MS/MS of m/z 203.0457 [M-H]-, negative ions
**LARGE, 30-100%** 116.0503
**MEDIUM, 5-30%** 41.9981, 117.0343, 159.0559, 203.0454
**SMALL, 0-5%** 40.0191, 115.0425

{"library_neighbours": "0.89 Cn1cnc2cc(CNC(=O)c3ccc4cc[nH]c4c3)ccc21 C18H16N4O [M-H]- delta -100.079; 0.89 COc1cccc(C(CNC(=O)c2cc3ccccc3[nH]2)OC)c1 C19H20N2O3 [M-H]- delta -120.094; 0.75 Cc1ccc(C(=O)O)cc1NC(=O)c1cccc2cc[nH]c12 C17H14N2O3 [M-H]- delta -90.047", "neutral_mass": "204.0535", "candidate_formulas": "C7H12ClF3O (+0.5 ppm), C6H12F3O2P (+1.4 ppm), C5H9ClN6O (+1.7 ppm), C10H8N2O3 (-2.5 ppm); 6 CHNOPSFCl formulas within 5 ppm", "formula": "C10H8N2O3", "fragments": "159.0559 C9H7N2O-, 117.0343 C8H5O-, 116.0503 C8H6N-, 115.0425 C8H5N-, 41.9981 CNO-, 40.0191 C2H2N-", "name": "5-oxo-4-phenyl-4,5-dihydro-1H-pyrazole-3-carboxylic acid", "smiles": "O=C(O)C1=NNC(=O)C1c1ccccc1", "instrument": "Orbitrap ID-X, MSn scans merged into one pseudo-MS2", "collision_energy": "merged NCE 15/20/40/60"}
